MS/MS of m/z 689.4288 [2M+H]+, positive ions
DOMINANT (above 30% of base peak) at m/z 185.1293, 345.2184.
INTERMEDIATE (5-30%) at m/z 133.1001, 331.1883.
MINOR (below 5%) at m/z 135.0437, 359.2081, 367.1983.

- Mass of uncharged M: 344.2100
- Which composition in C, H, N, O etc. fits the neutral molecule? C20H28N2O3
- Annotated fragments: 345.2184 C20H29N2O3+; 185.1293 C9H17N2O2+; 135.0437 C8H7O2+; 133.1001 C10H13+
- Identify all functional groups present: amide, benzene ring, piperidine, morpholine
- Write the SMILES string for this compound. CC(=O)N1CCOC2CCN(C(=O)Cc3c(C)cc(C)cc3C)CC21
- Instrument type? Bruker timsTOF Pro 2
- CE: 20/40/60 eV combined
- Collision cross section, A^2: 267.0
